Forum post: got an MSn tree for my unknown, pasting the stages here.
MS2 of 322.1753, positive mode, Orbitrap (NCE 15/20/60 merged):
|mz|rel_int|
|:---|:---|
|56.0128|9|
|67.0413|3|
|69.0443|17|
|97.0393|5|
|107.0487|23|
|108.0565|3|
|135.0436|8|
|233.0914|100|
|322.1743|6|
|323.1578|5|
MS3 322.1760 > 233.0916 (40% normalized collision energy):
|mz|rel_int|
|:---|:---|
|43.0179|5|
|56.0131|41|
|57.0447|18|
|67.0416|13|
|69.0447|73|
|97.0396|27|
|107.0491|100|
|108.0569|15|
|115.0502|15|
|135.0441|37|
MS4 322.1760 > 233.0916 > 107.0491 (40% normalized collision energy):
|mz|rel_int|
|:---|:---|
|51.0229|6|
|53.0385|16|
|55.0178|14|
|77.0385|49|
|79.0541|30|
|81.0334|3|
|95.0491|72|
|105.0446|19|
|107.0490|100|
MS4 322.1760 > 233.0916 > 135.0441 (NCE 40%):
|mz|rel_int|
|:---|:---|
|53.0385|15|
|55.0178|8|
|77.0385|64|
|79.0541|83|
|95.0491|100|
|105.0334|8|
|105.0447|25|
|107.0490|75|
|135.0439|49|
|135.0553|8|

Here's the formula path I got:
C16H24N3O4+ -(C4H11NO)-> C12H13N2O3+ -(C5H6N2O2)-> C7H7O+
C16H24N3O4+ -(C4H11NO)-> C12H13N2O3+ -(C4H6N2O)-> C8H7O2+
Adduct	[M+H]+
Formula	C16H23N3O4
Smiles	COc1cc(CNC(C)(C)CO)ccc1OCc1nc(C)no1
